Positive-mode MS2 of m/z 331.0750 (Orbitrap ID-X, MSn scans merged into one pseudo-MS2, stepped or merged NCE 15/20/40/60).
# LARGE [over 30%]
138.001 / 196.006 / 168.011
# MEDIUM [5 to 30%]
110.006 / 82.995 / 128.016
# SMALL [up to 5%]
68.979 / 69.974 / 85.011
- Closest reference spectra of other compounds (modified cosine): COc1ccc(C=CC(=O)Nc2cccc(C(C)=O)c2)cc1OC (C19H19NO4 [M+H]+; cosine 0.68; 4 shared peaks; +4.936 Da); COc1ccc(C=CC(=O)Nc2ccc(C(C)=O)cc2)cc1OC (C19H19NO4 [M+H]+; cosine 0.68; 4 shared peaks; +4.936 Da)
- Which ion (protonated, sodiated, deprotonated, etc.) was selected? [M+H]+
- Candidate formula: C16H14N2O4S
- What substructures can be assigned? carboxylic acid, amide, ketone, thioether, benzene ring, pyridine
- What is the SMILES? CC(=O)c1ccc(NC(=O)CSc2ncccc2C(=O)O)cc1
